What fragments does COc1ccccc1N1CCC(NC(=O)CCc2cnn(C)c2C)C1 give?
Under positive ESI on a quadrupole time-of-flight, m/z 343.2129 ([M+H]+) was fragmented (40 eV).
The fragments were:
strong (>30%): 176.107 [C11H14NO+] 109.076 [C6H9N2+]
medium (5-30%): 193.134 [C11H17N2O+] 174.092 [C11H12NO+] 161.084 160.076 [C10H10NO+] 148.076 [C9H10NO+] 136.076 [C8H10NO+] 133.053
weak (<5%): 151.087 [C8H11N2O+] 121.053 120.045 [C7H6NO+]
